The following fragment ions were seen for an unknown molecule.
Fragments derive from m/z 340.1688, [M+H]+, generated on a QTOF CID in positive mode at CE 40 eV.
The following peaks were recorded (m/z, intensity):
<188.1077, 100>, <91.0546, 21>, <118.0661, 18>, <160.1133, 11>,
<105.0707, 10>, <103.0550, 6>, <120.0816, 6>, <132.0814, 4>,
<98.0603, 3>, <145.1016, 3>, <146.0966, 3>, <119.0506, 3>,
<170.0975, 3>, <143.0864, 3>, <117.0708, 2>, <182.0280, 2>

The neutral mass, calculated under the [M+H]+ assumption, is 340.1688 - 1.0073 = 339.1615 Da.
Formula: C16H25N3O3S, -0.4 ppm, RDBE 6 (one of 42 candidates at 10 ppm).
Interpretation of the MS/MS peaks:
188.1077 C12H14NO+, loss of C4H12N2O2S
160.1133 C11H14N+, loss of C5H12N2O3S
120.0816 C8H10N+, loss of C8H16N2O3S
118.0661 C8H8N+, loss of C8H18N2O3S
105.0707 C8H9+, loss of C8H17N3O3S
103.0550 C8H7+, loss of C8H19N3O3S
91.0546 C7H7+, loss of C9H19N3O3S; benzyl/tropylium
The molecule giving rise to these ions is c1cc(CNS(=O)(=O)N(C)C(C)C)ccc1CN1CCCC1=O (C16H25N3O3S).
